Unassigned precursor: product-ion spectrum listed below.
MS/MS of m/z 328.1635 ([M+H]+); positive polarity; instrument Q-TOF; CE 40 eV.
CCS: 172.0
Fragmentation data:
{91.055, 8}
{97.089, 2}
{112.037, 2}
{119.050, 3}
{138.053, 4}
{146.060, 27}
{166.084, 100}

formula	C16H20F3N3O
smiles	COc1ccc(CNC2CCC(C(F)(F)F)N(C)C2)cc1C#N
